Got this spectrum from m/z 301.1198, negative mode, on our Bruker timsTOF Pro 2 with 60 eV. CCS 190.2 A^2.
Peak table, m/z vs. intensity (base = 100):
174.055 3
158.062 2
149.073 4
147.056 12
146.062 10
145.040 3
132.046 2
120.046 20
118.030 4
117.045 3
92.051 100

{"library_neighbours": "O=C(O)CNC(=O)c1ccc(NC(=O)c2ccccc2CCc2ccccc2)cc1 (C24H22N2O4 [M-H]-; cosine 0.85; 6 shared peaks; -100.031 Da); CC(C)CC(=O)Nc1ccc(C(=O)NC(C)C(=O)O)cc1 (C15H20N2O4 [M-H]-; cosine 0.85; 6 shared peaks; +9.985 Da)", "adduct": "[M-H]-", "formula": "C16H18N2O4", "precursor_ion": "C16H17N2O4-", "fragments": "147.056 C8H7N2O-, 146.062 C9H8NO-, 120.046 C7H6NO-, 118.030 C7H4NO-, 92.051 C6H6N-", "rdbe": "9", "smiles": "O=C(O)CNC(=O)c1ccc(NC(=O)C2CC3(CC3)C2)cc1"}
